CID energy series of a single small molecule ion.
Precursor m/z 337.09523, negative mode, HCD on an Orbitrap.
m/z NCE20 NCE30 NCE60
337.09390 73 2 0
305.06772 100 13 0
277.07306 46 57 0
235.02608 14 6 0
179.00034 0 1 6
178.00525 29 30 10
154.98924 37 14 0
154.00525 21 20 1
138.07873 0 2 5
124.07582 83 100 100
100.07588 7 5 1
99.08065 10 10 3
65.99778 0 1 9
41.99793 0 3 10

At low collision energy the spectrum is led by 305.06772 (C15H14ClN2O3-); at high energy, 124.07582 (C7H10NO-) takes over.
1. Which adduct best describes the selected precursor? [M-H]-
2. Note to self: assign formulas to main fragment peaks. 305.06772 C15H14ClN2O3-, 277.07306 C14H14ClN2O2-, 235.02608 C11H8ClN2O2-, 178.00525 C9H5ClNO-, 154.00525 C7H5ClNO-, 124.07582 C7H10NO-, 99.08065 C6H11O-, 41.99793 CNO-
3. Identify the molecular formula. C16H19ClN2O4
4. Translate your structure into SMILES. COC(=O)C1=NN(C(=O)c2cccc(Cl)c2)C(O)(C(C)(C)C)C1
